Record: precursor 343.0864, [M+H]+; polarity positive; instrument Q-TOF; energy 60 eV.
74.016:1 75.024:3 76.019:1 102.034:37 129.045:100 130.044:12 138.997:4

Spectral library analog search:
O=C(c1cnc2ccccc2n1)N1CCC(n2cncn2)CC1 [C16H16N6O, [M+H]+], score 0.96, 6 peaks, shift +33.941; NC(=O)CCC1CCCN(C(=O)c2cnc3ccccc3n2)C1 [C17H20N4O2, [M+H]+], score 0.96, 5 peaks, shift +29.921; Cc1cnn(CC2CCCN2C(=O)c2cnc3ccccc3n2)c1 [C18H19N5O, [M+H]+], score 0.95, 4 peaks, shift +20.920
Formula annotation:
C16H14N4O3S
Annotation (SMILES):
CCOC(=O)Cc1csc(NC(=O)c2cnc3ccccc3n2)n1
